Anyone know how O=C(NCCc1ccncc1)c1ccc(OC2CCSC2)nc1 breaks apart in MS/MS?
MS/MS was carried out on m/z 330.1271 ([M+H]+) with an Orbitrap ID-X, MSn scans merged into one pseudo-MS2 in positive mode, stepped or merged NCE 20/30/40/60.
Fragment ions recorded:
dominant, > 30 %: 106.0650
intermediate, 5–30 %: 330.1273 / 192.0841 / 96.0443 / 95.0491 / 87.0261 / 79.0542 / 79.0417 / 78.0338 / 77.0386 / 51.0230
minor, ≤ 5 %: 105.0448 / 80.0495 / 53.0386 / 44.9793
